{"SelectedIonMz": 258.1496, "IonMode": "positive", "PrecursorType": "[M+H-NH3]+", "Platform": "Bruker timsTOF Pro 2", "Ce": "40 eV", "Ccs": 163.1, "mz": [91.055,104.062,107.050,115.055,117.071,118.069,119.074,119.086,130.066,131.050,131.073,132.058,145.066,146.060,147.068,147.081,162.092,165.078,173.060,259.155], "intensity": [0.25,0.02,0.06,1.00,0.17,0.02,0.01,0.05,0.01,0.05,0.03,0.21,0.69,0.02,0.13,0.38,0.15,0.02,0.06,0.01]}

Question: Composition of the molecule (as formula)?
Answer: C16H22N2O2
Question: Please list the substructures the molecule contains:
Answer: amide, methoxy, primary amine, benzene ring
Question: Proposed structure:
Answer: COc1cccc2c1CCC2(N)C(=O)NC1CCCC1
